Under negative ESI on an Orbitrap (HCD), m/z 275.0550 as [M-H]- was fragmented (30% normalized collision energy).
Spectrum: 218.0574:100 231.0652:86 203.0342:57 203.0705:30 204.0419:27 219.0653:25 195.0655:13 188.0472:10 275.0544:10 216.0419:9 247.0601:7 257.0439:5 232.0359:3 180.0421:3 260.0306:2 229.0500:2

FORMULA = C14H12O6
SMILES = COc1cc(O)c2c(c1)C1(OC2=O)C(C)=CC(=O)C1O
NAME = Talaroflavone
MAIN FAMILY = Pleosporaceae
